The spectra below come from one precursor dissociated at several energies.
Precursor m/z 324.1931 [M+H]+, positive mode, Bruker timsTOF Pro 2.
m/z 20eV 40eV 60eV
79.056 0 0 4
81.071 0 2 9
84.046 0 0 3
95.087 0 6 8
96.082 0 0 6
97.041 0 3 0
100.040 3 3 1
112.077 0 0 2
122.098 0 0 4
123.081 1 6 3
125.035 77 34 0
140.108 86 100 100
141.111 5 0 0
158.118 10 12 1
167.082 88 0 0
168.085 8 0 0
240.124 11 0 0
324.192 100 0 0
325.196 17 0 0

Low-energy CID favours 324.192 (C16H26N3O4+), whereas high-energy CID favours 140.108 (C8H14NO+).
Q: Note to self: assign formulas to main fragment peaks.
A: 167.082 C8H11N2O2+; 158.118 C8H16NO2+; 140.108 C8H14NO+; 125.035 C5H5N2O2+
Q: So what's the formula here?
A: C16H25N3O4
Q: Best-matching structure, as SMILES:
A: CC(C)c1noc(CCC(=O)N2CCCCC2CCC(=O)O)n1
